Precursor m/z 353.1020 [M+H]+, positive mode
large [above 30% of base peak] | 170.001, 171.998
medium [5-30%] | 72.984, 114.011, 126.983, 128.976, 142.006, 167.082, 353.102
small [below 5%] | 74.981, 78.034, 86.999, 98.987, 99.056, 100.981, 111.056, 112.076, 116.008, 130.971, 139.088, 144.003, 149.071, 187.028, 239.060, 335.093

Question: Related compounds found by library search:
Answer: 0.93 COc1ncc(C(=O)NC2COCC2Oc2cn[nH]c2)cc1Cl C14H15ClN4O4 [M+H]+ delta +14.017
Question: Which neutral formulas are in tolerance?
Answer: C10H14F2N6O6 (+1.2 ppm), C15H17ClN4O4 (+2.5 ppm), C18H21FO2S2 (-5.6 ppm); 115 CHNOPSFCl formulas within 10 ppm
Question: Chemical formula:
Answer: C15H17ClN4O4
Question: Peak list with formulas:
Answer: 170.001 C7H5ClNO2+, 149.071 C8H9N2O+, 142.006 C6H5ClNO+, 114.011 C5H5ClN+
Question: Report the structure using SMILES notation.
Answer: COc1ncc(C(=O)NC2COCC2Oc2cnn(C)c2)cc1Cl
Question: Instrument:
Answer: Bruker timsTOF Pro 2
Question: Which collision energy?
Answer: 20/40/60 eV combined
Question: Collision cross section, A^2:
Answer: 184.6
